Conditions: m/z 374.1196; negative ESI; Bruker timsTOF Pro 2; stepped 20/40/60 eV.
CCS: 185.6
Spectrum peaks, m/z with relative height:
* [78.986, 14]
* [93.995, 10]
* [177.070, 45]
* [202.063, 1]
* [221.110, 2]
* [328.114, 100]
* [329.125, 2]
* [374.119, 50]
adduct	[M+HCOO]-
formula	C14H20FN3O3S
name	1-[(2-fluorophenyl)methyl]-3-(1-methanesulfonylpiperidin-4-yl)urea
smiles	CS(=O)(=O)N1CCC(NC(=O)NCc2ccccc2F)CC1
